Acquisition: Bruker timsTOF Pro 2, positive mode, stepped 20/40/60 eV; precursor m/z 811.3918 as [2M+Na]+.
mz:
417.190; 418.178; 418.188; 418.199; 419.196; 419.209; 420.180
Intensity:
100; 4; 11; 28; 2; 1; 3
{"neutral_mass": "394.2005", "formula": "C22H26N4O3", "rdbe": "12"}
